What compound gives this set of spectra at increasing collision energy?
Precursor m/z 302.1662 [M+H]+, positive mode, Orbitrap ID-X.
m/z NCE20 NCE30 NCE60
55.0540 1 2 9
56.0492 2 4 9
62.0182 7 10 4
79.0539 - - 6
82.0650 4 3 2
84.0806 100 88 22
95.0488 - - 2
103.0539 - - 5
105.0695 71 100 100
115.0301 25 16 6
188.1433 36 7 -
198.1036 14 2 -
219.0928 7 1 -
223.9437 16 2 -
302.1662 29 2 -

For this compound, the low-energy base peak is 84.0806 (C5H10N+) and the high-energy base peak is 105.0695 (C8H9+).
- Assign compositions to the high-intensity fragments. 198.1036 C9H13FN3O+; 188.1433 C13H18N+; 115.0301 C4H4FN2O+; 105.0695 C8H9+; 84.0806 C5H10N+
- What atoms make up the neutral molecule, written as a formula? C17H20FN3O
- Structure, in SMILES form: n1cc(F)cnc1OC1CCN(C(C)c2ccccc2)CC1
